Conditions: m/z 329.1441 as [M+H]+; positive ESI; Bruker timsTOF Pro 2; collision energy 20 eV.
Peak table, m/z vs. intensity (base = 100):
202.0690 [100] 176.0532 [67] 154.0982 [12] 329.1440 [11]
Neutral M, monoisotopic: 328.1358
Best-matching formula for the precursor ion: C17H21N4OS+
Peak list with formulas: 202.0690 C12H12NS+; 176.0532 C10H10NS+; 154.0982 C7H12N3O+
What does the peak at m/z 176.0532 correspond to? C10H10NS+
m/z 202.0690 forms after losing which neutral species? C5H9N3O
Formula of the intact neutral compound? C17H20N4OS
Unsaturation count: 10
Anyone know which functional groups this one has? tertiary amine, benzene ring, thiazole
Elucidated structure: Cc1noc(CN(C)C(C)c2sc(-c3ccccc3)nc2C)n1
